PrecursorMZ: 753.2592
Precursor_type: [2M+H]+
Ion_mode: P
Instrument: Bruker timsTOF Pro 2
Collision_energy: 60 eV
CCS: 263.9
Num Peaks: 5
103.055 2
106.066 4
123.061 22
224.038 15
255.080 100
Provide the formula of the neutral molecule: C19H21FN2O3S. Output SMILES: CC(c1ccc(F)cc1)N(C)C(=O)c1ccc(N2CCCS2(=O)=O)cc1. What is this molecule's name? 4-(1,1-dioxo-1lambda6,2-thiazolidin-2-yl)-N-[1-(4-fluorophenyl)ethyl]-N-methylbenzamide.
